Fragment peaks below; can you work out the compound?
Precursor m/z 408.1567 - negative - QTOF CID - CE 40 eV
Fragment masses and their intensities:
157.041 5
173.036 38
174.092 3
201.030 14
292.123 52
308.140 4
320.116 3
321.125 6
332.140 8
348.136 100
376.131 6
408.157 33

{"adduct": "[M-H]-", "neutral_losses": "CH4O (methanol) to 376.131", "formula": "C22H23N3O5", "groups": "ester, amide, lactam, methoxy, benzene ring", "smiles": "COC(=O)CNC(=O)c1ccc(NC(=O)c2ccc(N3CCCCC3=O)cc2)cc1"}
